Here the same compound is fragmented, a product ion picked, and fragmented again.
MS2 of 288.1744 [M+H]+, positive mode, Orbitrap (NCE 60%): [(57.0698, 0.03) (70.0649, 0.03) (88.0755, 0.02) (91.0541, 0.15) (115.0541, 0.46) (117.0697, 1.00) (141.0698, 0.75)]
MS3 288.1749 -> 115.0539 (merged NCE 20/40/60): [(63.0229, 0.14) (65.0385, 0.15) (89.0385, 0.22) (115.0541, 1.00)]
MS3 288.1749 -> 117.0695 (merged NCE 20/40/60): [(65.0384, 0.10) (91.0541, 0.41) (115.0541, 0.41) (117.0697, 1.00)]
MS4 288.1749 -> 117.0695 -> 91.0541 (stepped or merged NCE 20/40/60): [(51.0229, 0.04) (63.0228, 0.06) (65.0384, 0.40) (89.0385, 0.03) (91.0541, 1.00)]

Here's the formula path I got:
C21H22N+ -(C12H15N)-> C9H7+
C21H22N+ -(C12H13N)-> C9H9+ -(C2H2)-> C7H7+
formula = C21H21N
smiles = CN(CC=Cc1ccccc1)Cc1cccc2ccccc12
name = Naftifine
